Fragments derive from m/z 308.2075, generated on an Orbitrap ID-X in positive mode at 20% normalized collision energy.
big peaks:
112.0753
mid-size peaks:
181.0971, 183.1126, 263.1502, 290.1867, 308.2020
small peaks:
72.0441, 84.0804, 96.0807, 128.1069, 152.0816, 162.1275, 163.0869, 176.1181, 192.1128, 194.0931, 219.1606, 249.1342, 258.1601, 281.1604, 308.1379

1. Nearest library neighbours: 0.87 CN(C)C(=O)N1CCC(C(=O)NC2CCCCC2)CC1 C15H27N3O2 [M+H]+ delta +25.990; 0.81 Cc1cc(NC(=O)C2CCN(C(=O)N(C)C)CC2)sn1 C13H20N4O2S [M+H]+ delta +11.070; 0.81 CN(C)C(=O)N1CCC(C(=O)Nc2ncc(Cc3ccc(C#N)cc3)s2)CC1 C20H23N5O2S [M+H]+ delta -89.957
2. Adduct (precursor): [M+H]+
3. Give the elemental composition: C15H25N5O2
4. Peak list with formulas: 263.1502 C13H19N4O2+, 219.1606 C12H19N4+, 183.1126 C9H15N2O2+, 181.0971 C9H13N2O2+, 176.1181 C10H14N3+, 112.0753 C6H10NO+
5. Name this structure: N4-(3-ethyl-1-methyl-1H-pyrazol-4-yl)-N1,N1-dimethylpiperidine-1,4-dicarboxamide
6. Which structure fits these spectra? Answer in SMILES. CCc1nn(C)cc1NC(=O)C1CCN(C(=O)N(C)C)CC1
